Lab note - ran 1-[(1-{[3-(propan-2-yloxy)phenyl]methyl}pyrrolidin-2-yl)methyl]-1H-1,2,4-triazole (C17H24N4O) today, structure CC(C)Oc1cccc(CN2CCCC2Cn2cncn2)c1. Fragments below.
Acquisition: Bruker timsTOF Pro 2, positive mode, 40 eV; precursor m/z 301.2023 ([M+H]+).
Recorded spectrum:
LARGE: 107.0496 [C7H7O+],149.0967 [C10H13O+]
MEDIUM: 77.0395 [C6H5+],84.0816 [C5H10N+]
SMALL: 79.0550 [C6H7+]
Ion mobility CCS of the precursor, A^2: 174.6
